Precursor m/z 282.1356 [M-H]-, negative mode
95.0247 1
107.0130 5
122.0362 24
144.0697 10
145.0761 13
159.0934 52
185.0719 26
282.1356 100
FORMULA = C15H17N5O
PRECURSOR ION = C15H16N5O-
FRAGMENTS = 185.0719 C11H9N2O-; 159.0934 C10H11N2-; 122.0362 C5H4N3O-
SMILES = CCc1nc2ccccc2n1CC(=O)Nc1cnn(C)c1
INSTRUMENT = Bruker timsTOF Pro 2
COLLISION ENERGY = 20 eV
CCS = 172.5
